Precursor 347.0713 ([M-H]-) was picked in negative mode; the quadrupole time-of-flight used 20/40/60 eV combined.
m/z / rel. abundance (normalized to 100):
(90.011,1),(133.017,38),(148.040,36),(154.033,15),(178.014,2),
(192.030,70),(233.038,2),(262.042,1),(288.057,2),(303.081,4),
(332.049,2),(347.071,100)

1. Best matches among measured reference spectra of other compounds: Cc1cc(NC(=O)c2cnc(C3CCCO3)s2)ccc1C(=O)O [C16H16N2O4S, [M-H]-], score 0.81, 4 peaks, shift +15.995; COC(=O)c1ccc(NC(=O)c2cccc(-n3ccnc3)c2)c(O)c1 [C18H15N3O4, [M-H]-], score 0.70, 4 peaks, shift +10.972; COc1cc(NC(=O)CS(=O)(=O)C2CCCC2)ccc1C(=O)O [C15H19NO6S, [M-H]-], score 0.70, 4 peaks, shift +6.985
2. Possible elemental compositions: C12H19ClF2O7 (-0.5 ppm), C16H16N2O5S (+1.7 ppm), C12H23F2O3PS2 (-2.5 ppm), C15H19F2O3PS (+7.2 ppm); 112 CHNOPSFCl formulas within 10 ppm
3. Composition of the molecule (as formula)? C16H16N2O5S
4. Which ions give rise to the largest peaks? 192.030 C9H6NO4-; 148.040 C8H6NO2-; 133.017 C7H3NO2-
5. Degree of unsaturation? 10
6. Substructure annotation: carboxylic acid, amide, methoxy, benzene ring, thiazole
7. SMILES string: COc1cc(C(=O)O)ccc1NC(=O)c1cnc(C2CCCO2)s1
